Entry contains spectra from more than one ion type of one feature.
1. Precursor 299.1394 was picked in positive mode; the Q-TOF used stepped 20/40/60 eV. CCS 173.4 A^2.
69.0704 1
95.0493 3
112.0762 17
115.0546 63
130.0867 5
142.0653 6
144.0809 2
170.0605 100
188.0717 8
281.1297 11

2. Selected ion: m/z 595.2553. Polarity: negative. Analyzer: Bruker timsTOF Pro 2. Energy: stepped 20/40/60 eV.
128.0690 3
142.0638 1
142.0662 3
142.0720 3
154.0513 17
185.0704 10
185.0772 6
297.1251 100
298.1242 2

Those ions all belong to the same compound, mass 298.1321 from 299.1394 as [M+H]+; 298.1313 from 595.2553 as [2M-H]-.
1. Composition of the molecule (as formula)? C17H18N2O3
2. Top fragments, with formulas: from the [2M-H]- precursor, 297.1251 C17H17N2O3-; 185.0704 C11H9N2O-; 154.0513 C7H8NO3-
3. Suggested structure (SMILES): O=C(NC1CCCC1C(=O)O)c1ccc(-c2ccccc2)[nH]1
4. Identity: rac-(1R,2S)-2-(5-phenyl-1H-pyrrole-2-amido)cyclopentane-1-carboxylic acid
